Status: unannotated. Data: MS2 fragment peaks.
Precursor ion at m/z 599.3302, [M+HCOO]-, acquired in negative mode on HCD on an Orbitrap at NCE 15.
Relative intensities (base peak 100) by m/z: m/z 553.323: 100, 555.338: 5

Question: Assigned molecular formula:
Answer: C33H44F2N2O3
Question: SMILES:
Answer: C1(=O)C=C2C3(C)C=C(C#N)C(=O)C(C)(C)C3CCC2(C)C2(C)CCC3(NC(=O)C(C)(F)F)CCC(C)(C)CC3C12
Question: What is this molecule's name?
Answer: Omaveloxolone
